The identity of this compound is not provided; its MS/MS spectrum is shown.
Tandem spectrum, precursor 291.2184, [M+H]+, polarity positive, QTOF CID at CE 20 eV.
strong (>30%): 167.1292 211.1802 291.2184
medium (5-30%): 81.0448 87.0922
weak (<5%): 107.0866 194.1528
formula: C16H26N4O
smiles: O=C(CCC1CCCC1)N1CCN(Cc2c[nH]cn2)CC1
